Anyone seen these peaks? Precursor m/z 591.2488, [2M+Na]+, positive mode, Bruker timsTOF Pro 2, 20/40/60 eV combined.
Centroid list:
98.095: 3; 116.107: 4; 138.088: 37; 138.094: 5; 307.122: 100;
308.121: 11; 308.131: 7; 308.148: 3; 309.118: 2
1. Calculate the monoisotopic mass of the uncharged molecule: 284.1307
2. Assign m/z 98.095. C6H12N+
3. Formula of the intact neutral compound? C12H20N4O2S
4. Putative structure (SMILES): s1nc(C(C)C)nc1NC(=O)N(C)CC1CC(O)C1
